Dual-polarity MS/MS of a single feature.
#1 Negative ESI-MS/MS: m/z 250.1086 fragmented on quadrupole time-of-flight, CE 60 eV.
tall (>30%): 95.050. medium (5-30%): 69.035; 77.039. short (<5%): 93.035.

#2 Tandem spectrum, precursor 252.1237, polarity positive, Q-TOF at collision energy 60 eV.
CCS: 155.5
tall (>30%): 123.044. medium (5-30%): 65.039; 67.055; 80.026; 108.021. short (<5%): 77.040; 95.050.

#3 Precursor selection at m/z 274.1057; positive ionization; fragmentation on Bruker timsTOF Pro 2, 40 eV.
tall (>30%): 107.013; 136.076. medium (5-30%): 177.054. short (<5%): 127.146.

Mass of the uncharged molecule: 251.1159 from 250.1086 as [M-H]-; 251.1164 from 252.1237 as [M+H]+; 251.1165 from 274.1057 as [M+Na]+.
- Identify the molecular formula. C13H17NO4
- For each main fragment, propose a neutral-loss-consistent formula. from the [M-H]- precursor, 95.050 C6H7O-, 77.039 C6H5-, 69.035 C4H5O-
- Translate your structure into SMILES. CCc1ccc(C(=O)N2CCCC(C(=O)O)C2)o1
